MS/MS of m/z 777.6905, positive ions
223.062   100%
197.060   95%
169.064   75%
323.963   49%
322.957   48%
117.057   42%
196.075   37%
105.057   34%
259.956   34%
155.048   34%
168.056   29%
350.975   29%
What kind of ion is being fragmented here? [M+H]+. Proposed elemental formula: C15H11I4NO4. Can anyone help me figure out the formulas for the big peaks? 259.956 C8H7INO+. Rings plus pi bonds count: 9. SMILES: O=C(O)C(N)Cc1cc(I)c(Oc2cc(I)c(O)c(I)c2)c(I)c1. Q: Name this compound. L-thyroxine. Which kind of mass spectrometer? Orbitrap ID-X. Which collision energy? merged NCE 20/30/60.
